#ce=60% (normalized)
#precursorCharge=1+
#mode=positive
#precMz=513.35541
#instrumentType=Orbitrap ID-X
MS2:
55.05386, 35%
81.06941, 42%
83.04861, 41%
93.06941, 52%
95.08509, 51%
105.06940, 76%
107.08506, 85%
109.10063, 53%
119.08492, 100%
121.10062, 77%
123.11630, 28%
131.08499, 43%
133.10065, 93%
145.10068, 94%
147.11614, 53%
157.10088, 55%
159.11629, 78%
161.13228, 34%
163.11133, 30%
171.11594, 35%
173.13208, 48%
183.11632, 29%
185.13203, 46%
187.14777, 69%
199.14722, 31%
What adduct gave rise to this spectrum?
[M+H-H2O]+
Proposed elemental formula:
C32H50O6
SMILES:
CC(=O)OC(C1CC(C)C2=C3CC(O)C4C5(C)CCC(=O)C(C)(C)C5CCC4(C)C3(C)CC2O1)C(C)(C)O
What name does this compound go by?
Alisol F 24-acetate
Documented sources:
Phellodendron amurense
